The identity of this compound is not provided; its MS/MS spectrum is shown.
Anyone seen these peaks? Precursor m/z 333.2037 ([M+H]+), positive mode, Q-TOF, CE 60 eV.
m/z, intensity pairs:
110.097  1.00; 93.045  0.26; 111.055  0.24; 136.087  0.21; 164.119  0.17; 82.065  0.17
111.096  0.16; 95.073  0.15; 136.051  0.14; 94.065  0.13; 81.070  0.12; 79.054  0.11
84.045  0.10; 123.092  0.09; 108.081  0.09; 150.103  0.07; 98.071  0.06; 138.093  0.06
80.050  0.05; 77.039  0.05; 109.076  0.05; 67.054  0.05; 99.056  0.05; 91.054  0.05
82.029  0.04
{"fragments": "164.119 C9H14N3+; 136.087 C7H10N3+; 136.051 C6H6N3O+; 111.055 C5H7N2O+; 110.097 C7H12N+; 95.073 C6H9N+; 93.045 C5H5N2+; 82.065 C5H8N+", "formula": "C16H24N6O2", "smiles": "Cc1nc(C)n(CC2CCCN(CC(=O)Nc3cc(C)on3)C2)n1"}
